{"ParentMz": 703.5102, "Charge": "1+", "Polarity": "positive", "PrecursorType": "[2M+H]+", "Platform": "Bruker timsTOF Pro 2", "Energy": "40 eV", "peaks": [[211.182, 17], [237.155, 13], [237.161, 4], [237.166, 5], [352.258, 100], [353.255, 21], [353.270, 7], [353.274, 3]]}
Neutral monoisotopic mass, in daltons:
351.2522
MolecularFormula:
C19H33N3O3
Determine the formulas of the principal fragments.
352.258 C19H34N3O3+; 237.161 C13H21N2O2+; 211.182 C12H23N2O+
Predicted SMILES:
C1(O)CCC(NC(=O)N2CCC(C(=O)N3CCCCCC3)CC2)CC1
